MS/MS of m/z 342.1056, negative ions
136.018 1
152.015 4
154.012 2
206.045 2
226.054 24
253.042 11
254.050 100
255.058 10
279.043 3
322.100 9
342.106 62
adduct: [M-H]-
neutral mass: 343.1132
formula: C18H15F2N3O2
precursor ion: C18H14F2N3O2-
fragments: 322.100 C18H13FN3O2-
groups: amide; benzene ring; aryl fluoride
smiles: CC(C)c1noc(-c2ccccc2C(=O)Nc2ccc(F)cc2F)n1
instrument: Bruker timsTOF Pro 2
collision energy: 20/40/60 eV combined
ccs: 178.5
